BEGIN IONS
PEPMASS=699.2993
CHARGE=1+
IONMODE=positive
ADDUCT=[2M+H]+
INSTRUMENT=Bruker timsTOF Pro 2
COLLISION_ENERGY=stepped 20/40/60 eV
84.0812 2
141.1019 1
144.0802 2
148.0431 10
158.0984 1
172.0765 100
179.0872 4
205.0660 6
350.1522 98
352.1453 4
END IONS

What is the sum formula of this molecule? C17H23N3O3S
Structure, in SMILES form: CNS(=O)(=O)C1CCN(C(=O)c2cc3c(C)cc(C)cc3[nH]2)CC1
Which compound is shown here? 1-(4,6-dimethyl-1H-indole-2-carbonyl)-N-methylpiperidine-4-sulfonamide
